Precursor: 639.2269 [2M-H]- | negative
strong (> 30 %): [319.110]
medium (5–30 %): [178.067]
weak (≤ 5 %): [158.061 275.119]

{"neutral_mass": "320.1172", "formula": "C16H17FN2O4", "precursor_ion": "C32H33F2N4O8-", "fragments": "319.110 C16H16FN2O4-, 178.067 C10H9FNO-", "smiles": "O=C(O)C1CCN(C(=O)c2cc(N3CCCC3=O)ccc2F)C1", "name": "1-[2-fluoro-5-(2-oxopyrrolidin-1-yl)benzoyl]pyrrolidine-3-carboxylic acid", "instrument": "Bruker timsTOF Pro 2", "collision_energy": "20/40/60 eV combined", "ccs": "234.9"}
